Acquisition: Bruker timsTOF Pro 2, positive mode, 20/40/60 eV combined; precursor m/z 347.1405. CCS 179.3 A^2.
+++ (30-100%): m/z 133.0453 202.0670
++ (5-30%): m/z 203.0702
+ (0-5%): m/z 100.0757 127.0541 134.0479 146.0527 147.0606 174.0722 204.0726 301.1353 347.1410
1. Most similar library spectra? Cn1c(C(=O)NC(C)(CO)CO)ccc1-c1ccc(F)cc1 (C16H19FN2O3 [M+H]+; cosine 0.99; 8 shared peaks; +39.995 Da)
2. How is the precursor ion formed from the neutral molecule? [M+H]+
3. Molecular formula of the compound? C18H19FN2O4
4. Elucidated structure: c1(-c2ccc(C(=O)N3CCOC(C)(C(=O)O)C3)n2C)ccc(F)cc1
